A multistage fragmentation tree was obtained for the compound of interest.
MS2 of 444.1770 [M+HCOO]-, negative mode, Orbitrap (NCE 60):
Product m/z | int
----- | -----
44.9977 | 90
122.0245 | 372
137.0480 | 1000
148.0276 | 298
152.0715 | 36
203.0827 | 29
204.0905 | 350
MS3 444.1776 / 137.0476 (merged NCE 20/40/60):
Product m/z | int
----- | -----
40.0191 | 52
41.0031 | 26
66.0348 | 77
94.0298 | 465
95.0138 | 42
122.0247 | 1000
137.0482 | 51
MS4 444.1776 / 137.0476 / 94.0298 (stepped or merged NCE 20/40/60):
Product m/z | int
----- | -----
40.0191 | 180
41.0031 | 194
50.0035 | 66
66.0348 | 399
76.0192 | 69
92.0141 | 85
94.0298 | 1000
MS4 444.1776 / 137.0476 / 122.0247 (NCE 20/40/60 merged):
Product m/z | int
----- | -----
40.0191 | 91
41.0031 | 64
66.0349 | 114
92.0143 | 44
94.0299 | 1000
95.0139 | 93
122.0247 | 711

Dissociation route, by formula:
C22H26N3O7-, minus C15H19N2O5 gives C7H7NO2-, minus C2H3O gives C5H4NO-
C22H26N3O7-, minus C15H19N2O5 gives C7H7NO2-, minus CH3 gives C6H4NO2-
Formula	C21H25N3O5
Smiles	COc1cccc(NC(=O)Nc2ccc3c(c2)N(C)C(=O)C(C)(C)CO3)c1OC
